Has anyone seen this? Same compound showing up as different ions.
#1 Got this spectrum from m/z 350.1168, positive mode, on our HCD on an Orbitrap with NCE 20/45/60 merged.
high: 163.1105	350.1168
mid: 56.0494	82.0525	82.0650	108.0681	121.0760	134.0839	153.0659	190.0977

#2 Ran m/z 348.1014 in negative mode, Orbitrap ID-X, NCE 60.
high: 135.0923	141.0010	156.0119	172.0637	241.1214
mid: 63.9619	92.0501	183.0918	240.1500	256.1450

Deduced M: 349.1095 from 350.1168 as [M+H]+; 349.1087 from 348.1014 as [M-H]-.
Anyone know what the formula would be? C16H19N3O4S
Can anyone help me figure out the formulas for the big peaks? from the [M+H]+ precursor, 190.0977 C10H12N3O+; 163.1105 C9H13N3+; 108.0681 C6H8N2+; 82.0650 C5H8N+; 82.0525 C4H6N2+
Resolved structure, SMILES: c1cccc(S(=O)(=O)N2CCC(c3nc(C(=O)O)c(C)[nH]3)CC2)c1
